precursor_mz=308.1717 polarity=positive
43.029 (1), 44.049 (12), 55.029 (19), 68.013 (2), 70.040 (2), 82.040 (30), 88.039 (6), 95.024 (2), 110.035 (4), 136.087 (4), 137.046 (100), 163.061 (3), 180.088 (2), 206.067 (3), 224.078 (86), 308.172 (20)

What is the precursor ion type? [M+H]+. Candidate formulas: C14H21N5O3 (-0.1 ppm), C12H23F2N5S (+0.7 ppm), C9H22ClN9O (+2.7 ppm), C11H22FN5O4 (-3.8 ppm), C13H25NO7 (+4.3 ppm); 7 CHNOPSFCl formulas within 5 ppm. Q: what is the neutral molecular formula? C14H21N5O3. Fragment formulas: 224.078 C8H10N5O3+, 137.046 C5H5N4O+, 88.039 C3H6NO2+, 44.049 C2H6N+. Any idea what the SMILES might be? CC(C)CC(C)OC(=O)NC(C)c1nnc2c(=O)[nH]ccn12. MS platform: Orbitrap ID-X, MSn scans merged into one pseudo-MS2. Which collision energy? stepped or merged NCE 20/30/40/60.
